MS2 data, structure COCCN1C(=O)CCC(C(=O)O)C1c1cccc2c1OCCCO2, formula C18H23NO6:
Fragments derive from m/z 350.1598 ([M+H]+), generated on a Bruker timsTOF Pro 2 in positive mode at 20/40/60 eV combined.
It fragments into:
#mass, int, ion
103.055, 13, C8H7+
131.050, 14, C9H7O+
147.045, 6, C9H7O2+
159.045, 7, C10H7O2+
161.024, 6, C9H5O3+
187.047, 26, 
189.089, 26, 
215.071, 97, C13H11O3+
229.087, 8, C14H13O3+
257.082, 47, C15H13O4+
274.145, 17, C16H20NO3+
300.124, 100, C17H18NO4+
306.171, 14, C17H24NO4+
318.135, 31, C17H20NO5+
332.150, 33, C18H22NO5+
350.161, 36, C18H24NO6+
Collision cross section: 176.9
